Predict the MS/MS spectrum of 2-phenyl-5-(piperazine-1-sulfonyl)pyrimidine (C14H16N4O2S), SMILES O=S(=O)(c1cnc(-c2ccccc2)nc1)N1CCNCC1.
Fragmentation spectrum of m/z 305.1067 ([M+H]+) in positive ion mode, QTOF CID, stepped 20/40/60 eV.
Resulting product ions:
big peaks	305.107 [C14H17N4O2S+], 85.077 [C4H9N2+], 223.055
small peaks	157.077 [C10H9N2+], 104.050, 221.039 [C10H9N2O2S+], 155.061 [C10H7N2+], 159.092
